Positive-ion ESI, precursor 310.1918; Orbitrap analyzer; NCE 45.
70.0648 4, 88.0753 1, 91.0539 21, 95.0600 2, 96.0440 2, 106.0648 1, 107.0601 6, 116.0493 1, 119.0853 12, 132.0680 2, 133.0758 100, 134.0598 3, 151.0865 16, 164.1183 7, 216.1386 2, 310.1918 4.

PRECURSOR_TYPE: [M+H]+. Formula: C19H23N3O. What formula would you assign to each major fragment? 164.1183 C9H14N3+, 151.0865 C8H11N2O+, 133.0758 C8H9N2+, 119.0853 C9H11+, 107.0601 C6H7N2+, 91.0539 C7H7+, 70.0648 C4H8N+. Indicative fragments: 91.0539 = benzyl/tropylium. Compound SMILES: CCC(C(=O)N(C)C1CN(c2ccccn2)C1)c1ccccc1.
